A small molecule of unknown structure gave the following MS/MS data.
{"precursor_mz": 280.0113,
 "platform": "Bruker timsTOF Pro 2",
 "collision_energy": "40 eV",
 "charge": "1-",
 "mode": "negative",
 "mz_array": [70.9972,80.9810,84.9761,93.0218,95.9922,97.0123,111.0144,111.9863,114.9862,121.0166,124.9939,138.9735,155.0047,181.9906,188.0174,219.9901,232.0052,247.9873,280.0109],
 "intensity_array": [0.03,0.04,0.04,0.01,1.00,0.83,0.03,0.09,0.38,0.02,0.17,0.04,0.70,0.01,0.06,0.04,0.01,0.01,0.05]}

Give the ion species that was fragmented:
[M-H]-
What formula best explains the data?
C12H11NO3S2
Inferred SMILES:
COC(=O)c1csc(NC(=O)c2cscc2C)c1
Any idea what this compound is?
methyl 5-(4-methylthiophene-3-amido)thiophene-3-carboxylate
